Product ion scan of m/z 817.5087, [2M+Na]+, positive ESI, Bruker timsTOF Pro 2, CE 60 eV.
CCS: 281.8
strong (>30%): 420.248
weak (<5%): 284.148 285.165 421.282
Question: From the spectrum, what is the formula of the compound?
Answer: C21H31N7O
Question: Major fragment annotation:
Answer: 420.248 C21H31N7NaO+
Question: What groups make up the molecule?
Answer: amide, secondary amine, pyrrolidine, imidazole, pyrimidine
Question: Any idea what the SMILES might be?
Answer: Cc1nc(C(=O)NC)nc(N2CCC(NCc3nc4c(n3C)CCCC4)C2)c1C
